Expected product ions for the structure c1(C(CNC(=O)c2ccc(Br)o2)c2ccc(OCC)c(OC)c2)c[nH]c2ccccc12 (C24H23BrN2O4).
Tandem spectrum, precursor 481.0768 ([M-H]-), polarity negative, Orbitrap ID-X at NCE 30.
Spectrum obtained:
41.998 Th, 622
78.918 Th, 1000
187.934 Th, 478
250.085 Th, 333
251.093 Th, 39
